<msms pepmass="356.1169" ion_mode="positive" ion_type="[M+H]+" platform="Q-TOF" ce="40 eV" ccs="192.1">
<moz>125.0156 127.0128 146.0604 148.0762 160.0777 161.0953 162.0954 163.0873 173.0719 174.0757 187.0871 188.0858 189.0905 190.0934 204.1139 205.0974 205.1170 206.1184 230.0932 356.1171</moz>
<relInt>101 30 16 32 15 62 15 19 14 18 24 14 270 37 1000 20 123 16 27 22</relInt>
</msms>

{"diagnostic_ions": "125.0156 = chlorobenzyl", "formula": "C19H18ClN3O2", "groups": "amide; methoxy; benzene ring; pyrazole; aryl chloride", "smiles": "COc1cccc(-c2cc(NC(=O)Cc3ccc(Cl)cc3)n(C)n2)c1"}
